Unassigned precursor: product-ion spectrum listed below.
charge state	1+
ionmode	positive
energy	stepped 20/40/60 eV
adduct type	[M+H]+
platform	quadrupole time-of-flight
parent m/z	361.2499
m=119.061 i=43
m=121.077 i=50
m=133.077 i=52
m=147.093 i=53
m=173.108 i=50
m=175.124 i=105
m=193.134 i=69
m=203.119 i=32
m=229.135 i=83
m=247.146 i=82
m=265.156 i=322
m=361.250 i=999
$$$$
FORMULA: C21H32N2O3
GROUPS: amide, alcohol, aniline nitrogen, benzene ring, piperidine
SMILES: CC(OC1CCCCCC1)C(=O)Nc1ccccc1N1CCC(O)CC1
